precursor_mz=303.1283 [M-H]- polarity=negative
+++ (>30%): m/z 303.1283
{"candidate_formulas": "C15H20N4OS (-0.7 ppm), C14H24O5S (+3.7 ppm), C16H21N2O2P (+5.0 ppm); 17 CHNOPSFCl formulas within 5 ppm", "formula": "C15H20N4OS", "instrument": "Orbitrap ID-X", "collision_energy": "NCE 20%"}
